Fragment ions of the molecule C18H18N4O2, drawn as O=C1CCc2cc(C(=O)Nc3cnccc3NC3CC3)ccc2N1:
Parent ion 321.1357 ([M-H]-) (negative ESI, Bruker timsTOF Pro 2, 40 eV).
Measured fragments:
# Peak m/z  abundance  annotation
263.093  999  C15H11N4O-
134.035  407  C6H4N3O-
118.041  388  C6H4N3-
288.097  147
146.063  126  C9H8NO-
133.027  103
266.108  54
CCS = 202.8
